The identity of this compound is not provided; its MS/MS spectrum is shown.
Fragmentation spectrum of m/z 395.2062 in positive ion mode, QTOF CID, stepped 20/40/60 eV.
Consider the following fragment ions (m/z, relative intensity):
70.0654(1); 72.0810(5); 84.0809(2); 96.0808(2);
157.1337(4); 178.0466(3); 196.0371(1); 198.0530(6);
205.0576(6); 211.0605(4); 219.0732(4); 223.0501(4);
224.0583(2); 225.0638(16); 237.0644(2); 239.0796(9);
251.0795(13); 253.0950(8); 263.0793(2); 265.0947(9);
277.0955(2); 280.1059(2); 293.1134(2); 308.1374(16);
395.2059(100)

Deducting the [M+H]+ adduct from the precursor gives 395.2062 - 1.0073 = 394.1989 Da.
A 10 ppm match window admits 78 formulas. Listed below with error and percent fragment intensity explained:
C15H31N4O6P +2.0 ppm, 90%
C20H25F3N4O +2.2 ppm, 95%
C18H22N10O +2.8 ppm, 87%
C14H27FN6O6 +3.3 ppm, 89%
C20H25F3N4O was retained as the molecular formula: +2.2 ppm, RDBE 9, best fragment agreement.
Interpreting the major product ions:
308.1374 C16H17F3N3+, loss of C4H9NO
265.0947 C14H12F3N2+, loss of C6H14N2O
253.0950 C13H12F3N2+, loss of C7H14N2O
251.0795 C13H10F3N2+, loss of C7H16N2O
239.0796 C12H10F3N2+, loss of C8H16N2O
225.0638 C11H8F3N2+, loss of C9H18N2O
198.0530 C10H7F3N+, loss of C10H19N3O
Record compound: N-(propan-2-yl)-2-{4-[2-(trifluoromethyl)quinolin-4-yl]-1,4-diazepan-1-yl}acetamide [C20H25F3N4O] CC(C)NC(=O)CN1CCCN(c2cc(C(F)(F)F)nc3ccccc23)CC1
